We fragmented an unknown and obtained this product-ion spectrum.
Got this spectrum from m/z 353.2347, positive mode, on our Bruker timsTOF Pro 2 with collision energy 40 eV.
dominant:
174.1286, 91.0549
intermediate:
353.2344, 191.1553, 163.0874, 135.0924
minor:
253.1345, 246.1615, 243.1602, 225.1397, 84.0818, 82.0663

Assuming [M+H]+, subtracting the adduct gives 353.2347 - 1.0073 = 352.2274 Da for the neutral.
Note: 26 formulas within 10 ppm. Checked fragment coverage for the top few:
C18H29FN4O2 -0.1 ppm, 95%
C19H33N2O2P -1.5 ppm, 93%
C20H33ClN2O -2.0 ppm, 93%
C21H28N4O +3.2 ppm, 98%
C18H32N4OS -6.4 ppm, 95%
Coverage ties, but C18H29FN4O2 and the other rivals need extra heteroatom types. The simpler C21H28N4O is right (+3.2 ppm; RDBE 10).
Here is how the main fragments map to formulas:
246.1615 C14H20N3O+, loss of C7H9N
191.1553 C12H19N2+, loss of C9H10N2O
174.1286 C12H16N+, loss of C9H13N3O
163.0874 C9H11N2O+, loss of C12H18N2
135.0924 C8H11N2+, loss of C13H18N2O
91.0549 C7H7+, loss of C14H22N4O; benzyl/tropylium
Portions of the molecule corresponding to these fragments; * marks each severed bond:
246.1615 *CCCC(C*)NC(=O)Cc1n[nH]c2c1CCCC2
191.1553 *NC1CCCN(Cc2ccccc2)C1
174.1286 *C1CCCN(Cc2ccccc2)C1
163.0874 *C(=O)Cc1n[nH]c2c1CCCC2
The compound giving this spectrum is N-(1-benzylpiperidin-3-yl)-2-(4,5,6,7-tetrahydro-1H-indazol-3-yl)acetamide, C21H28N4O, SMILES O=C(Cc1n[nH]c2c1CCCC2)NC1CCCN(Cc2ccccc2)C1.
